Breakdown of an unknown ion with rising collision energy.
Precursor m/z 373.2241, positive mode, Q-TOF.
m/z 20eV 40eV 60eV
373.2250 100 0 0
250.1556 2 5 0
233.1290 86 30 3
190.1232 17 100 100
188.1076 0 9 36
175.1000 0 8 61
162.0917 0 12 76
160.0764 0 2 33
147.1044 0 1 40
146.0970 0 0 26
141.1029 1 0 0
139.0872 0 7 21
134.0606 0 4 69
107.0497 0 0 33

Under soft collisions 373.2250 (C20H29N4O3+) leads; under hard collisions 190.1232 (C12H16NO+) leads.
Adduct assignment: [M+H]+. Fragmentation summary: 233.1290 C13H17N2O2+, 190.1232 C12H16NO+, 188.1076 C12H14NO+, 175.1000 C9H11N4+, 162.0917 C10H12NO+, 160.0764 C10H10NO+, 147.1044 C10H13N+, 146.0970 C10H12N+. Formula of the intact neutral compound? C20H28N4O3. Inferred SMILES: COc1cccc(N2CCCC(NC(=O)N3CCN(C4CC4)C(=O)C3)C2)c1.
